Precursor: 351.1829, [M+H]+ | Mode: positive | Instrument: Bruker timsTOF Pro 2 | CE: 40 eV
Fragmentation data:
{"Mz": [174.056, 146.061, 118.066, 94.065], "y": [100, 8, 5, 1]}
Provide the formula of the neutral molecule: C20H22N4O2. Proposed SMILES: O=C1CCc2cc(C(=O)N3CCN(Cc4cccnc4)CC3)ccc2N1.
